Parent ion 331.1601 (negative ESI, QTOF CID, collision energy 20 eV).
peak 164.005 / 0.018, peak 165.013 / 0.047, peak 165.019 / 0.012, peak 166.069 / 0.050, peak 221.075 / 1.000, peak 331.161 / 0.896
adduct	[M-H]-
formula	C17H24N4OS
precursor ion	C17H23N4OS-
fragments	221.075 C11H13N2OS-, 166.069 C9H12NS-, 165.013 C7H5N2OS-
groups	nitrile; urea; thioether; pyridine; piperidine
smiles	CC(C)(C)Sc1cc(CNC(=O)N2CCC(C#N)CC2)ccn1
